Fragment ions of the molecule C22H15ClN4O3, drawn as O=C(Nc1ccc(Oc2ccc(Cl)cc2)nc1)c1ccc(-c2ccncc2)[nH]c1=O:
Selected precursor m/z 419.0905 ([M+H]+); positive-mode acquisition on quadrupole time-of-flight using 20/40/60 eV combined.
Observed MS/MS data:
strong (>30%): 419.092 199.051 221.049
medium (5-30%): 171.056 143.061 185.072
weak (<5%): 116.050 291.089 186.079 142.053 93.045 401.081
